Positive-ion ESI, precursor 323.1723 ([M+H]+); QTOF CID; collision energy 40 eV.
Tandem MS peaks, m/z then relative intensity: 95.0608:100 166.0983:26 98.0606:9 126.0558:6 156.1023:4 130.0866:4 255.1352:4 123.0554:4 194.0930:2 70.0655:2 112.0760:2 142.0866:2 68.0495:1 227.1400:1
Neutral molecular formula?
C15H22N4O4
Key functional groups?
carboxylic acid; amide; piperidine; pyrazole
Which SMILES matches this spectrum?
CC(C(=O)N(C)CC(=O)N1CCC(C(=O)O)CC1)n1cccn1
